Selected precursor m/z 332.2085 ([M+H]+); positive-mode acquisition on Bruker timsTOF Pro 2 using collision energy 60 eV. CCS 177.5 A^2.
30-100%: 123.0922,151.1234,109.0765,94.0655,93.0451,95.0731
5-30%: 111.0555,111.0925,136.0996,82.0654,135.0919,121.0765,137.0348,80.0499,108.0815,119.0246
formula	C17H25N5O2
smiles	C(c1c(C)nn(C)c1C)C(C)NC(=O)Nc1cccnc1OCC
